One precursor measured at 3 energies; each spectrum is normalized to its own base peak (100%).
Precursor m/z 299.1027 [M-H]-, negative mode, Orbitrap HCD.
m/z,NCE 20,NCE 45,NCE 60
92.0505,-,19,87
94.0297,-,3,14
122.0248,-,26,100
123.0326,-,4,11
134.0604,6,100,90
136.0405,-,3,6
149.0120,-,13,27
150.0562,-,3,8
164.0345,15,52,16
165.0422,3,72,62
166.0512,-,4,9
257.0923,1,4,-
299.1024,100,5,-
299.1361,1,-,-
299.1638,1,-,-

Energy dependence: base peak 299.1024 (C16H15N2O4-) at low CE -> 122.0248 (C6H4NO2-) at high CE.
Exercise: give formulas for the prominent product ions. 165.0422 C8H7NO3-, 164.0345 C8H6NO3-, 149.0120 C7H3NO3-, 134.0604 C8H8NO-, 123.0326 C6H5NO2-, 122.0248 C6H4NO2-, 94.0297 C5H4NO-, 92.0505 C6H6N-. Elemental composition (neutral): C16H16N2O4. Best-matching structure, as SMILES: c1(Oc2ccc(NC(C)=O)cc2)ccc(NC(C)=O)cc1O.
